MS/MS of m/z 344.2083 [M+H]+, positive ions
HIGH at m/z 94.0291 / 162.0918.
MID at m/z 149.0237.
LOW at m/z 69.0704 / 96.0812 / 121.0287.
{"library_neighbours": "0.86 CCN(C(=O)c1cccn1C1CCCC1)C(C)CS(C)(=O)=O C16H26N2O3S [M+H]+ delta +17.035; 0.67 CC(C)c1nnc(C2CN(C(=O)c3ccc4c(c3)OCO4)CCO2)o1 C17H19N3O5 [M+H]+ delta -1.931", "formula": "C18H25N5O2", "precursor_ion": "C18H26N5O2+", "smiles": "O=C(c1cccn1C1CCCC1)N1CCCC(O)(Cn2ccnn2)C1", "instrument": "Bruker timsTOF Pro 2", "collision_energy": "40 eV", "ccs": "179.2"}
